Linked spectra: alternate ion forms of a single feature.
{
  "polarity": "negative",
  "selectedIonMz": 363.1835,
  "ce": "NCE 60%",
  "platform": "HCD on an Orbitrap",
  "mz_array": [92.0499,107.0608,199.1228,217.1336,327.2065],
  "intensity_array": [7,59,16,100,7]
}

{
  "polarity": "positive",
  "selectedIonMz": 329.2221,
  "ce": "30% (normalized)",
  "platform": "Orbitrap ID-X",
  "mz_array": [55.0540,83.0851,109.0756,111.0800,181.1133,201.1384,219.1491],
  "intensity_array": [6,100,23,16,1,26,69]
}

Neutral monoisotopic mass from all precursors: 328.2141 from 363.1835 as [M+Cl]-; 328.2148 from 329.2221 as [M+H]+.
Q: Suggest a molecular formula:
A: C20H28N2O2
Q: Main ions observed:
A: from the [M+H]+ precursor, 219.1491 C13H19N2O+, 201.1384 C13H17N2+, 111.0800 C7H11O+, 109.0756 C6H9N2+, 83.0851 C6H11+
Q: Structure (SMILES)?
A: O=C(Nc1ccccc1NC(=O)C1CCCCC1)C1CCCCC1
Q: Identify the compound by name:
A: N-{2-[(cyclohexylcarbonyl)amino]phenyl}cyclohexanecarboxamide
